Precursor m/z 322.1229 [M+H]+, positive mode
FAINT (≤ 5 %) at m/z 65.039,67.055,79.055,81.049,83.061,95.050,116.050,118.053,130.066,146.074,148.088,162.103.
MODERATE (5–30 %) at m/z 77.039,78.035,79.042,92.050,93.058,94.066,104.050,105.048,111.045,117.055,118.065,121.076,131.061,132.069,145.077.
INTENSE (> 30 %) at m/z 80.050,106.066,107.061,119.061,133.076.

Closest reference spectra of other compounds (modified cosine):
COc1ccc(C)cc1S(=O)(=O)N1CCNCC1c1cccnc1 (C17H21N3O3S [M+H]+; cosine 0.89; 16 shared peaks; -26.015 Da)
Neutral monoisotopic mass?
321.1147
State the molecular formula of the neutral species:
C15H19N3O3S
Detected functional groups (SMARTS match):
secondary amine, sulfonamide, pyridine, piperazine, furan
Translate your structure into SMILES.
Cc1cc(S(=O)(=O)N2CCNCC2c2cccnc2)c(C)o1
Structure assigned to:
1-[(2,5-dimethylfuran-3-yl)sulfonyl]-2-(pyridin-3-yl)piperazine
MS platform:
Bruker timsTOF Pro 2
Collision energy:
60 eV
Collision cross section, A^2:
174.8
